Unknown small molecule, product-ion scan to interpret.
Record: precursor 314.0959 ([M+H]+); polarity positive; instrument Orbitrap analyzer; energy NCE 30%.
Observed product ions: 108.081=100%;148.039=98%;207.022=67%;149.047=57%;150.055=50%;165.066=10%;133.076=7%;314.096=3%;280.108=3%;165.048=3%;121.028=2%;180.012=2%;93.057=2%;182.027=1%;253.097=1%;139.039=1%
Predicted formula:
C16H15N3O2S
What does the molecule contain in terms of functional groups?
aniline nitrogen; benzene ring
Annotation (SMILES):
Cc1cccc(NC(=S)NN=Cc2ccc3c(c2)OCO3)c1
